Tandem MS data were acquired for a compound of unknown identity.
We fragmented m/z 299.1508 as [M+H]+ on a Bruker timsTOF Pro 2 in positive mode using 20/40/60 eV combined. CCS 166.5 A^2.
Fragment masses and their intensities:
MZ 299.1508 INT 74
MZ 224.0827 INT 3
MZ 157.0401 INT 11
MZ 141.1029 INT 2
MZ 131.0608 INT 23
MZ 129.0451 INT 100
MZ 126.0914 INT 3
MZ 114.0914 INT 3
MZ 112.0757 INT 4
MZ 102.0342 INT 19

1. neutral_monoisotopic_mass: 298.1430
2. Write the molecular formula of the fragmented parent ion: C16H19N4O2+
3. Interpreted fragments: 224.0827 C13H10N3O+; 157.0401 C9H5N2O+; 131.0608 C8H7N2+; 129.0451 C8H5N2+; 112.0757 C6H10NO+; 102.0342 C7H4N+
4. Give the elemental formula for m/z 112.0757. C6H10NO+
5. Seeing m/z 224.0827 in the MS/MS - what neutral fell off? C3H9NO
6. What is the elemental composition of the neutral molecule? C16H18N4O2
7. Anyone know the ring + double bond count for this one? 10
8. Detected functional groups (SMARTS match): amide; tertiary amine; pyridine; morpholine; pyrrolidine
9. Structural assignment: CN1CCOC2CN(C(=O)c3nccc4cccnc34)CC21
